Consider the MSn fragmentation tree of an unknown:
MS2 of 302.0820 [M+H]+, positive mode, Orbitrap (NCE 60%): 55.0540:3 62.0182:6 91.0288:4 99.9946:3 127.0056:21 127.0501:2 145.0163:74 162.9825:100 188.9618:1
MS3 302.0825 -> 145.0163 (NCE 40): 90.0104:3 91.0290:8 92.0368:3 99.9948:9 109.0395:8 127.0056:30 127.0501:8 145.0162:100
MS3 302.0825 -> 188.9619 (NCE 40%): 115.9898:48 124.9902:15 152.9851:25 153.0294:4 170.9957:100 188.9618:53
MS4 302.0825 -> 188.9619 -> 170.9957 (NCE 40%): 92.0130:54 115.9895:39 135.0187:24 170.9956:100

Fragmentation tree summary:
C13H18Cl2N3O+ -(C7H15N)-> C6H3Cl2N2O+
Q: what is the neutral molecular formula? C13H17Cl2N3O. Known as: N-cycloheptyl-N'-(2,6-dichloro-4-pyridinyl)urea. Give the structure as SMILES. O=C(Nc1cc(Cl)nc(Cl)c1)NC1CCCCCC1.
